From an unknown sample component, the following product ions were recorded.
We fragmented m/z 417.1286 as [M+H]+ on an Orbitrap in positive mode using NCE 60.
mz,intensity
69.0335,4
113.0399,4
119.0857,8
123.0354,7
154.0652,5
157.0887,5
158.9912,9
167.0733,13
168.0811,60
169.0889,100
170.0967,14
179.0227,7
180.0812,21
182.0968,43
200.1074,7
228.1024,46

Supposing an [M+H]+ ion, M works out to 417.1286 - 1.0073 = 416.1213 Da.
Formula: C21H21FN2O4S, +1.7 ppm, RDBE 12 (one of 109 candidates at 5 ppm).
Peak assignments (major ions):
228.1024 C14H14NO2+, loss of C7H8FNO2S
182.0968 C13H12N+, loss of C8H10FNO4S
180.0812 C13H10N+, loss of C8H12FNO4S
170.0967 C12H12N+, loss of C9H10FNO4S
168.0811 C12H10N+, loss of C9H12FNO4S
Structure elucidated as CN(C1CCc2c(c3ccccc3n2CC(=O)O)C1)S(=O)(=O)c1ccc(F)cc1; its formula is C21H21FN2O4S.
State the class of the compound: Organoheterocyclic compounds > Indoles and derivatives > Carbazoles
